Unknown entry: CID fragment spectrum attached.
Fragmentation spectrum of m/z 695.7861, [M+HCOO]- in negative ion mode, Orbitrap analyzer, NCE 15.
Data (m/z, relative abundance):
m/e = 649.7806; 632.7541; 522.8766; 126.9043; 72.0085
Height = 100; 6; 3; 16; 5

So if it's [M+HCOO]-, the molecule itself is 695.7861 - 44.9982 = 650.7879 Da.
Allowing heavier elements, C15H12I3NO4 fits at -3.3 ppm (RDBE 9).
Fragment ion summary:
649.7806 C15H11I3NO4-, loss of formic acid from the adduct (CH2O2)
632.7541 C15H8I3O4-, loss of CH5NO2
522.8766 C15H11I2NO4-, loss of CH2IO2
126.9043 I-, loss of C16H13I2NO6; iodide
72.0085 C2H2NO2-, loss of C14H11I3O4
Suggested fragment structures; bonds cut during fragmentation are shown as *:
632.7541 *C(Cc1cc(I)c(Oc2ccc(O)c(I)c2)c(I)c1)C(=O)O
72.0085 *C(N)C(=O)O
The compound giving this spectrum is liothyronine, C15H12I3NO4, SMILES Ic1cc(Oc2c(I)cc(CC(N)C(=O)O)cc2I)ccc1O.
Biosynthetic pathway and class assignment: Amino acids and Peptides > Small peptides > Aminoacids
